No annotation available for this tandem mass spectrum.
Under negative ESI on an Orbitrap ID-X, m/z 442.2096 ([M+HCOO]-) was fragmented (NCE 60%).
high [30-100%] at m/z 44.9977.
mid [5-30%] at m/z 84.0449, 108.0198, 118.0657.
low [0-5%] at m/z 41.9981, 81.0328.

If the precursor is [M+HCOO]-, then M = 442.2096 - 44.9982 = 397.2114 Da.
A 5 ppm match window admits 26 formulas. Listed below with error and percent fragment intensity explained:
C21H27N5O3 0.0 ppm, 100%
C19H29F2N5S +0.6 ppm, 100%
C16H28ClN9O +2.2 ppm, 100%
Fragment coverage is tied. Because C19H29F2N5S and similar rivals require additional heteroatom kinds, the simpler C21H27N5O3 is chosen (0.0 ppm; RDBE 11).
Breaking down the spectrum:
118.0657 C8H8N-, loss of C14H20N4O5
108.0198 C4H2N3O-, loss of C18H26N2O4
84.0449 C4H6NO-, loss of C18H22N4O4
Fragmentation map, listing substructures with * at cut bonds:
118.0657 *CC(N*)c1ccccc1
108.0198 *C(=O)Nc1cnn(*)c1
84.0449 *N1CCCC1=O
This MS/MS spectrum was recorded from c1ccc(C(CN2CCCC2=O)NC(=O)Nc2cnn(CC3CCCO3)c2)cc1, which has the formula C21H27N5O3.
